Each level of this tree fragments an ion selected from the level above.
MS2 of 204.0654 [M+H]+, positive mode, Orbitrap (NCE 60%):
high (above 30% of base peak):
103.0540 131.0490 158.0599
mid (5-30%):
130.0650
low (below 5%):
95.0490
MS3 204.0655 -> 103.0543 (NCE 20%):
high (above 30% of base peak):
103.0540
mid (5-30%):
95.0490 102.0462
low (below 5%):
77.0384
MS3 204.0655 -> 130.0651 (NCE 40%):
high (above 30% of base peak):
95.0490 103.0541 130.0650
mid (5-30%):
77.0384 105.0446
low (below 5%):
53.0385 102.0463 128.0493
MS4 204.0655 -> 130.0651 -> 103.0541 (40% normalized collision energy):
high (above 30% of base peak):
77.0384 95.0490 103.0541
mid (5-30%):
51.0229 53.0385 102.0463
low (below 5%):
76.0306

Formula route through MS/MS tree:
C11H10NO3+ -(C2H2O3)-> C9H8N+ -(CHN)-> C8H7+
FORMULA	C11H9NO3
SMILES	O=C(O)Cc1cc2ccccc2c(=O)[nH]1
